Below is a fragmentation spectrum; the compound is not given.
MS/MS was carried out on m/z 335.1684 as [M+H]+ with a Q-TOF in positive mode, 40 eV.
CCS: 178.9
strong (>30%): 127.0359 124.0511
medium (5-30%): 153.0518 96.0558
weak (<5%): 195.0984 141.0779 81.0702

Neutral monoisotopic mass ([M+H]+): 335.1684 - 1.0073 = 334.1611 Da
Formula: C17H20F2N4O, +1.8 ppm, RDBE 9 (one of 39 candidates at 10 ppm).
Assigned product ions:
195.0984 C12H13F2+, loss of C5H8N4O
153.0518 C9H7F2+, loss of C8H14N4O
141.0779 C5H9N4O+, loss of C12H12F2
127.0359 C7H5F2+, loss of C10H16N4O
124.0511 C5H6N3O+, loss of C12H15F2N
96.0558 C4H6N3+, loss of C13H15F2NO
Suggested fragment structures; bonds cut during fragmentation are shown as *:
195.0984 *C1(c2ccc(F)cc2F)CCCCC1
141.0779 *NC(=O)CCc1nnc[nH]1
124.0511 *C(=O)CCc1nnc[nH]1
96.0558 *CCc1nnc[nH]1
In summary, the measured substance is O=C(CCc1nnc[nH]1)NC1(c2ccc(F)cc2F)CCCCC1, of composition C17H20F2N4O.
Be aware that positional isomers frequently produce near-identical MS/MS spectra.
